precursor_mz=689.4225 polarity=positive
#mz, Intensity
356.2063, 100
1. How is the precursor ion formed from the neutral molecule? [2M+Na]+
2. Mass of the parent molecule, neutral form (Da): 333.2165
3. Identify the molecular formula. C17H27N5O2
4. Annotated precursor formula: C34H54N10NaO4+
5. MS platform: Bruker timsTOF Pro 2
6. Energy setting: 40 eV
7. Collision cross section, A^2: 252.7
